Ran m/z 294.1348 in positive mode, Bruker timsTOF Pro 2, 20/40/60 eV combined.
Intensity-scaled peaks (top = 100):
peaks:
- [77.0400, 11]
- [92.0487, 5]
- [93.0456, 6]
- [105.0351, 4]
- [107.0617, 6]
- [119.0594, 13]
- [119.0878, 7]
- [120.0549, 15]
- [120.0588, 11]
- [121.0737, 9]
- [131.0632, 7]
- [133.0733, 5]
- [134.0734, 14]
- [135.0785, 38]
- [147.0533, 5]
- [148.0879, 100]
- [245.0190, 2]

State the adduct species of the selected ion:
[M+H]+
Mass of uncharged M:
293.1277
Formula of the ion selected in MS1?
C16H16N5O+
Note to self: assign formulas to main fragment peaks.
148.0879 C8H10N3+, 134.0734 C7H8N3+, 131.0632 C8H7N2+, 107.0617 C6H7N2+, 93.0456 C5H5N2+, 92.0487 C6H6N+, 77.0400 C6H5+
Give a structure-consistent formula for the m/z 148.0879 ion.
C8H10N3+
What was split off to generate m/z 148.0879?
C8H6N2O
Motif-indicating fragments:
77.0400 = phenyl
Write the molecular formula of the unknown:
C16H15N5O
Sum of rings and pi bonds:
12
Which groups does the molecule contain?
tertiary amine, benzene ring, pyrimidine
Inferred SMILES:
c1ccc(-c2nnc(CN3CCc4cncnc4C3)o2)cc1
